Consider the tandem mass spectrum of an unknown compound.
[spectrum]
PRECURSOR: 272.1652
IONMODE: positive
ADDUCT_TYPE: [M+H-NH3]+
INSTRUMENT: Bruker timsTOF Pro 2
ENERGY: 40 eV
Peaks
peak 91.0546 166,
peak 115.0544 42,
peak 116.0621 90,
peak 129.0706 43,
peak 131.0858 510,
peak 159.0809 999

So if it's [M+H-NH3]+, the molecule itself is 272.1652 + 16.0193 = 288.1845 Da.
Tolerance 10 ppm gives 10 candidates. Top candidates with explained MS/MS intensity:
C17H24N2O2 +2.4 ppm, 100%
C7H22F2N8O2 +3.8 ppm, 82%
C10H21FN8O +7.8 ppm, 95%
With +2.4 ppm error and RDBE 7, C17H24N2O2 fits the fragments better than the alternatives.
Fragments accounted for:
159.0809 C11H11O+, loss of C6H11NO
131.0858 C10H11+, loss of C7H11NO2
129.0706 C10H9+, loss of C7H13NO2
116.0621 C9H8+, loss of C8H14NO2
91.0546 C7H7+, loss of C10H15NO2; benzyl/tropylium
The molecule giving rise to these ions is Cc1ccc(C(=O)NC(C(N)=O)C(C)(C)C)c2c1CCC2 (C17H24N2O2).
